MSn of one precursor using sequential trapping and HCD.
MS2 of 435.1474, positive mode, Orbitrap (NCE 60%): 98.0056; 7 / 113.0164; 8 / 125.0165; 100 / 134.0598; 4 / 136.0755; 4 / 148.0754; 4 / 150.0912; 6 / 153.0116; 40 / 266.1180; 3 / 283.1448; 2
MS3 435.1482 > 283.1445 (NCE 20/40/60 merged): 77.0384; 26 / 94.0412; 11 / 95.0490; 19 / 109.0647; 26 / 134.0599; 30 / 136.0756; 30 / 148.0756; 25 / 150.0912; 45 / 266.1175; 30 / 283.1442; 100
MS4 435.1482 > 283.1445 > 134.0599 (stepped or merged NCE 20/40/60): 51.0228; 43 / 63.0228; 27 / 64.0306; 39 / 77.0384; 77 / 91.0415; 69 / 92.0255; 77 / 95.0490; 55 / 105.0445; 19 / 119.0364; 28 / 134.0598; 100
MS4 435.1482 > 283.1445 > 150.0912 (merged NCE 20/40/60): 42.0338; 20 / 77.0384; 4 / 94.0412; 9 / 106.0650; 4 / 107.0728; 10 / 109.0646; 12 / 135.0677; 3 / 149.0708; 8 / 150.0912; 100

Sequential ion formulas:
C23H23N4O3S+ -(C6H4N2OS)-> C17H19N2O2+ -(C9H11NO)-> C8H8NO+
C23H23N4O3S+ -(C6H4N2OS)-> C17H19N2O2+ -(C8H7NO)-> C9H12NO+
{"adduct": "[M+H]+", "formula": "C23H22N4O3S", "smiles": "C1(c2ccc(OC)cc2)CC(c2ccc(OC)cc2)=NN1C(=O)CSc1ncccn1"}
